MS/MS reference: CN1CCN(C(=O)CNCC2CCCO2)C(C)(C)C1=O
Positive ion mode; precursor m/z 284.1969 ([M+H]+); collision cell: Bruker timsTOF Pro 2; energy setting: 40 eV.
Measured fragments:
70.0654:55[C4H8N+] 81.0555:12[C5H7N+] 83.0500:17[C5H7O+] 84.0788:10[C5H10N+] 85.0757:14[C4H9N2+] 96.0791:15[C6H10N+] 114.0923:100[C6H12NO+] 126.0927:16[C7H12NO+]
Collision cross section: 173.3
